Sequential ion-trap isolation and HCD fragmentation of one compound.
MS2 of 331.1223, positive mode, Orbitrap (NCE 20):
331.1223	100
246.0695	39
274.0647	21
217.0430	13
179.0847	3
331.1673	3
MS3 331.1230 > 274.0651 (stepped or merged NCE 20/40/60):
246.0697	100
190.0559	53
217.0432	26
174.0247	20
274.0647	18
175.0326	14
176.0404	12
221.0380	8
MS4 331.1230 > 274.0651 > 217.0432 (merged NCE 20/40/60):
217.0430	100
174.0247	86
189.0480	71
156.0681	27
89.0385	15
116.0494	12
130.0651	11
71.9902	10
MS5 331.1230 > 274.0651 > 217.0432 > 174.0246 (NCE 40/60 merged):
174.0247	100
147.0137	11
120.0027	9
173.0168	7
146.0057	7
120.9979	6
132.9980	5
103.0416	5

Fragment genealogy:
C16H19N4O2S+ -(C3H7N)-> C13H12N3O2S+ -(C2H3NO)-> C11H9N2OS+ -(C2H3O)-> C9H6N2S+
{"adduct": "[M+H]+", "formula": "C16H18N4O2S", "smiles": "c1cn(-c2cccc(C(=O)NCC(=O)NCC=C)c2)c(SC)n1"}
